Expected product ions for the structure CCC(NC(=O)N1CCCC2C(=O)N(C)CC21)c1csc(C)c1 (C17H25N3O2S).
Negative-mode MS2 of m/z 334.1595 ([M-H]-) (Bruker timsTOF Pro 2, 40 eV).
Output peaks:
<peaks>
mz 97.013 abundance 9
mz 110.072 abundance 9
mz 146.060 abundance 11
mz 151.087 abundance 36
mz 153.103 abundance 100
</peaks>
